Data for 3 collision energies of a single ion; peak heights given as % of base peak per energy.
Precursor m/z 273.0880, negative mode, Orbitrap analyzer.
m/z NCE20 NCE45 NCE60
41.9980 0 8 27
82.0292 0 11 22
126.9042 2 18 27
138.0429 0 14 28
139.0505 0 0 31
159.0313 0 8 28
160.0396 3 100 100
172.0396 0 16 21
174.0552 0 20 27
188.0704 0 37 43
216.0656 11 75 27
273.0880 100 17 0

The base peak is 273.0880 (C14H13N2O4-) when the collision energy is low and 160.0396 (C9H6NO2-) when it is high.
Q: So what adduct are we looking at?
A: [M-H]-
Q: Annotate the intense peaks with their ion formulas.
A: 216.0656 C12H10NO3-; 188.0704 C11H10NO2-; 174.0552 C10H8NO2-; 172.0396 C10H6NO2-; 160.0396 C9H6NO2-; 159.0313 C9H5NO2-; 139.0505 C6H7N2O2-; 138.0429 C6H6N2O2-
Q: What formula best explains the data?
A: C14H14N2O4
Q: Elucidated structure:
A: CN1C(=O)CCC(N2Cc3ccc(O)cc3C2=O)C1=O
